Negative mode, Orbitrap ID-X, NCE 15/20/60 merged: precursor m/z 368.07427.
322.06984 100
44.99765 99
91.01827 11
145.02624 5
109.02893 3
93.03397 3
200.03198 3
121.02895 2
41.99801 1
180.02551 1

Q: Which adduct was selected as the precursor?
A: [M+HCOO]-
Q: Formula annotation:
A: C16H12F3NO3
Q: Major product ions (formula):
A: 145.02624 C7H4F3-, 109.02893 C6H5O2-, 93.03397 C6H5O-, 91.01827 C6H3O-, 44.99765 CHO2-
Q: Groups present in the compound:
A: amide; benzene ring; trifluoromethyl
Q: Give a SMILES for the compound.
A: c1(CNC(=O)c2ccc3c(c2)OCO3)cccc(C(F)(F)F)c1
Q: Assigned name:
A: N-[3-(trifluoromethyl)benzyl]-1,3-benzodioxole-5-carboxamide
